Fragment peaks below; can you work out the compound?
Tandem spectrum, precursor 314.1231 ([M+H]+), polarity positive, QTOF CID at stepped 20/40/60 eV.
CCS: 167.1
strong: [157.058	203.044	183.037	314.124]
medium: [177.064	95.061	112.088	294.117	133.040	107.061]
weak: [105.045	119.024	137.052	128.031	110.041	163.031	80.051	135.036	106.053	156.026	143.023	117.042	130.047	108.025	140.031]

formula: C13H14F3N5O
smiles: Cc1cc(NC(=O)NCCc2cn[nH]c2)cnc1C(F)(F)F
